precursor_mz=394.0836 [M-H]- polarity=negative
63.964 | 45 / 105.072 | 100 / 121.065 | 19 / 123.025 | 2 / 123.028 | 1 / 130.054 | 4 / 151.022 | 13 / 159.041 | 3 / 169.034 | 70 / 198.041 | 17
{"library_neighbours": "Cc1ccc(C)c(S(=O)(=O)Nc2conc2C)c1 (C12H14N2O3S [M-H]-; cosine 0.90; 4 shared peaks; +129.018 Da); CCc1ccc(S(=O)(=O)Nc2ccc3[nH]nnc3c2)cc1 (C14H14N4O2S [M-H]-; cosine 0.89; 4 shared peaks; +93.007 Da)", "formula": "C18H16F3N3O2S", "groups": "sulfonamide, benzene ring, pyrazole, trifluoromethyl", "smiles": "Cc1ccc(C)c(S(=O)(=O)Nc2cnn(-c3ccccc3)c2C(F)(F)F)c1", "instrument": "Bruker timsTOF Pro 2", "collision_energy": "60 eV", "ccs": "185.9"}
